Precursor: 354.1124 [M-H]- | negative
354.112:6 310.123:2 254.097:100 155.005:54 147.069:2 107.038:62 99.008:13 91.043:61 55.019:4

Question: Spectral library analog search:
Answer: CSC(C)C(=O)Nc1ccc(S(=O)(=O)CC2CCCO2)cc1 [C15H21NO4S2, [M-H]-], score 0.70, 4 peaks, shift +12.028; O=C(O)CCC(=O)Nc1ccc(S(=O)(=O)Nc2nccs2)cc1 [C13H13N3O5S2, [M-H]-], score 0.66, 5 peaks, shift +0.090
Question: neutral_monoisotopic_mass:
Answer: 355.1202
Question: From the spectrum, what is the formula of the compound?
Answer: C15H21N3O5S
Question: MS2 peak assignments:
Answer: 254.097 C11H16N3O2S-; 155.005 C6H5NO2S-; 91.043 C6H5N-
Question: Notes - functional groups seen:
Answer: carboxylic acid, amide, tertiary amine, sulfonamide, benzene ring, piperazine
Question: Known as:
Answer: 4-{4-[(4-methyl-1-piperazinyl)sulfonyl]anilino}-4-oxobutanoic acid
Question: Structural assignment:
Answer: CN1CCN(S(=O)(=O)c2ccc(NC(=O)CCC(=O)O)cc2)CC1
Question: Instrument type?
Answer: Orbitrap ID-X, MSn scans merged into one pseudo-MS2
Question: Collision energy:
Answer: NCE 20/30/40/60 merged
